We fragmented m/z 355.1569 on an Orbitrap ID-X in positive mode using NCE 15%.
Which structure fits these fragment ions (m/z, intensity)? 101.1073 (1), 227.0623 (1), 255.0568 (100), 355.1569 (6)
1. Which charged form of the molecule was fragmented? [M+H]+
2. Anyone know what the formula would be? C21H23ClN2O
3. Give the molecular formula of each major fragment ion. 255.0568 C16H12ClO+
4. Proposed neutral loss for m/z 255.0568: C5H12N2
5. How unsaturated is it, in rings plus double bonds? 11
6. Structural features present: tertiary amine, benzene ring, piperazine, aryl chloride
7. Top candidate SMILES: CN1CCN(C2=C(c3ccccc3)CCOc3cc(Cl)ccc32)CC1
